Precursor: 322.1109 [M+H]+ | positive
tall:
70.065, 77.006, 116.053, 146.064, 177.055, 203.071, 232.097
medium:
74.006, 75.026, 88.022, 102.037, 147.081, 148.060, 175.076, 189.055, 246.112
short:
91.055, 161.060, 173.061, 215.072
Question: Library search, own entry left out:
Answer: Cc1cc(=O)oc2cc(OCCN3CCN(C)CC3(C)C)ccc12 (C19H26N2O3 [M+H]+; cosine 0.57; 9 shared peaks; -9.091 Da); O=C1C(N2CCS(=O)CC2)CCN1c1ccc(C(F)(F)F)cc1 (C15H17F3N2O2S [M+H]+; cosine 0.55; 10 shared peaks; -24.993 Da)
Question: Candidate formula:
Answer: C16H19NO4S
Question: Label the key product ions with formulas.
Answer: 246.112 C14H16NO3+, 232.097 C13H14NO3+, 203.071 C12H11O3+, 177.055 C10H9O3+, 146.064 C6H12NOS+, 116.053 C5H10NS+, 77.006 C2H5OS+, 70.065 C4H8N+
Question: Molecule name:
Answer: 4-{2-[(4-methyl-2-oxo-2H-chromen-7-yl)oxy]ethyl}-1lambda4-thiomorpholin-1-one
Question: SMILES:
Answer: Cc1cc(=O)oc2cc(OCCN3CCS(=O)CC3)ccc12
Question: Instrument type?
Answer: Bruker timsTOF Pro 2
Question: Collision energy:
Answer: 40 eV
Question: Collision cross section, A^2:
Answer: 181.9
